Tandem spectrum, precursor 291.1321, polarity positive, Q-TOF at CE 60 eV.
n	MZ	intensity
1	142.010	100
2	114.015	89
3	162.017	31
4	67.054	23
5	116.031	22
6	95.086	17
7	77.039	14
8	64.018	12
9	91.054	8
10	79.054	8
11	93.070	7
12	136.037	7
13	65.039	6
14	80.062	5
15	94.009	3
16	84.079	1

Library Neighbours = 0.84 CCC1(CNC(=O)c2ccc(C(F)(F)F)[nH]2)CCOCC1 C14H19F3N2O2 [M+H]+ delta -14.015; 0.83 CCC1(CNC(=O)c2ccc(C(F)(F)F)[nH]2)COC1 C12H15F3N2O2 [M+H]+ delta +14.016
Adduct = [M+H]+
Formula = C13H17F3N2O2
Fragments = 162.017 C6H3F3NO+; 142.010 C6H2F2NO+; 116.031 C5H4F2N+; 114.015 C5H2F2N+; 95.086 C7H11+; 77.039 C6H5+; 67.054 C5H7+; 64.018 C4H2N+
Smiles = c1(C(=O)NCC2(CCO)CCC2)ccc(C(F)(F)F)[nH]1
